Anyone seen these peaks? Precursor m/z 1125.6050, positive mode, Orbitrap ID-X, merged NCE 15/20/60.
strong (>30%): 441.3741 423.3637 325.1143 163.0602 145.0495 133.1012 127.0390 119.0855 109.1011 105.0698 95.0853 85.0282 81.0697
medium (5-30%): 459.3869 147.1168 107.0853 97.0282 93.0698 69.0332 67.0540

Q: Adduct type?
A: [M+H]+
Q: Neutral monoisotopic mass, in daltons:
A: 1124.5979
Q: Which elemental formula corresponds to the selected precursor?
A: C54H93O24+
Q: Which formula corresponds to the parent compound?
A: C54H92O24
Q: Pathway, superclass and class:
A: Terpenoids; Triterpenoids
Q: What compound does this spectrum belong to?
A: Mogroside IV
Q: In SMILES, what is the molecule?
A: CC(CCC(OC1OC(CO)C(O)C(O)C1OC1OC(CO)C(O)C(O)C1O)C(C)(C)O)C1CCC2(C)C3CC=C4C(CCC(OC5OC(COC6OC(CO)C(O)C(O)C6O)C(O)C(O)C5O)C4(C)C)C3(C)C(O)CC12C
